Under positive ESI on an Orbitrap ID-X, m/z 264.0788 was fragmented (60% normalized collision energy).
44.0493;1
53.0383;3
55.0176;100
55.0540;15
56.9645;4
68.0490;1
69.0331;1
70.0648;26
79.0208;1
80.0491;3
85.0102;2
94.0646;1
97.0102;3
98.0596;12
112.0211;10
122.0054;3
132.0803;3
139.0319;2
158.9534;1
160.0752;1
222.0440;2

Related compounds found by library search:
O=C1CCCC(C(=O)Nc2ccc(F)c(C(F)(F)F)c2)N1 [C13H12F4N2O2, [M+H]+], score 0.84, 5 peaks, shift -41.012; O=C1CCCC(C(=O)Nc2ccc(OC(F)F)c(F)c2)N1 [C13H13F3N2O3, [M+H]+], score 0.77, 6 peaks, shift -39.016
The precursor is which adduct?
[M+H]+
Mass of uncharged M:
263.0728
Proposed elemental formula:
C12H13N3O2S
Structure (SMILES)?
Cc1ccsc1-c1noc(C2CCC(=O)NC2)n1
